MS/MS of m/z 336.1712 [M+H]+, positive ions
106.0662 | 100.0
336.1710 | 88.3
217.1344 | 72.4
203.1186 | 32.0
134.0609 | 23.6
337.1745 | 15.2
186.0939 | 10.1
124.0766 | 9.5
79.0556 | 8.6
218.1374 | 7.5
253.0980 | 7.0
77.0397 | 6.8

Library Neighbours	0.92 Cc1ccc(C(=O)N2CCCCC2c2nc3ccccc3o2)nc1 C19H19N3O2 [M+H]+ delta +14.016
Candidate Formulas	C14H27Cl2N5 (-1.3 ppm), C20H21N3O2 (+1.6 ppm), C16H17N9 (+9.6 ppm); 36 CHNOPSFCl formulas within 10 ppm
Formula	C20H21N3O2
Fragments	217.1344 C13H17N2O+; 203.1186 C12H15N2O+; 186.0939 C12H12NO+; 134.0609 C8H8NO+; 106.0662 C7H8N+; 77.0397 C6H5+
Smiles	CCc1ccnc(C(=O)N2CCCCC2c2nc3ccccc3o2)c1
Instrument	Bruker timsTOF Pro 2
Collision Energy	stepped 20/40/60 eV
Ccs	182.4
